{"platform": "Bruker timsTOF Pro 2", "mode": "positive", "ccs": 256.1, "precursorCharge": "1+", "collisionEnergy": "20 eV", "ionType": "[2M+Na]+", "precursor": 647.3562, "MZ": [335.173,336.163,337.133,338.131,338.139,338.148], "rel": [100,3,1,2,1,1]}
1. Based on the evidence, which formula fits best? C19H24N2O2
